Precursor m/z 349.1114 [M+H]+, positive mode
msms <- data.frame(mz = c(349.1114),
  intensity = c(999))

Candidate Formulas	C19H16N4OS (-1.0 ppm), C16H14F2N4O3 (+2.1 ppm), C21H17ClN2O (+3.4 ppm); 47 CHNOPSFCl formulas within 5 ppm
Formula	C19H16N4OS
Instrument	Orbitrap ID-X
Collision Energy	NCE 20
